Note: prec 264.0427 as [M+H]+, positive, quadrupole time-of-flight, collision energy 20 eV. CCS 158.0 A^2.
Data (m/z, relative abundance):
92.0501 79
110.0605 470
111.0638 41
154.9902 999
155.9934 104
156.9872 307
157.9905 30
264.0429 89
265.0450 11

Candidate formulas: C8H7F2N3O5 (+0.2 ppm), C13H10ClNO3 (+1.9 ppm), C9H8F3N3OS (+5.3 ppm), C6H15ClFN3OS2 (+9.6 ppm); 34 CHNOPSFCl formulas within 10 ppm. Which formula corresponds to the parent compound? C13H10ClNO3. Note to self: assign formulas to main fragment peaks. 154.9902 C7H4ClO2+; 110.0605 C6H8NO+; 92.0501 C6H6N+. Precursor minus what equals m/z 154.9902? C6H7NO. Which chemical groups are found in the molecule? ester; phenol; benzene ring; pyridine; aryl chloride. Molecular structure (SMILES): O=C(OCc1ccccn1)c1ccc(O)c(Cl)c1.
